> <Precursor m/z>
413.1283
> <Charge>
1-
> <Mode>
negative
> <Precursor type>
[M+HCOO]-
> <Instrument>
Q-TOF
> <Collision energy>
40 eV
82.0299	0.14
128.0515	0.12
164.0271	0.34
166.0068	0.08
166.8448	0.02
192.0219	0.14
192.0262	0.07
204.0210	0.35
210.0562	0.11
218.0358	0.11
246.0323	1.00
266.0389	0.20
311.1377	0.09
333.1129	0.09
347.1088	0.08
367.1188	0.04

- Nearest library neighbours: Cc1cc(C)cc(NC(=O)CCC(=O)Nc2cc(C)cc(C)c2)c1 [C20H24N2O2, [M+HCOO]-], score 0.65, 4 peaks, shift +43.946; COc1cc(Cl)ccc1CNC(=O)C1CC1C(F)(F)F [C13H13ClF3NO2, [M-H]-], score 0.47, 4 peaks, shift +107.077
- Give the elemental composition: C18H22ClFN2O3
- What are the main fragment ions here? 266.0389 C13H10ClFNO2-, 246.0323 C13H9ClNO2-, 218.0358 C12H9ClNO-, 210.0562 C13H8NO2-, 204.0210 C11H7ClNO-, 192.0219 C10H7ClNO-, 164.0271 C9H7ClN-, 82.0299 C4H4NO-
- SMILES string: O=C(CCC(=O)N1CCC(O)CC1)NC1CC1c1c(F)cccc1Cl
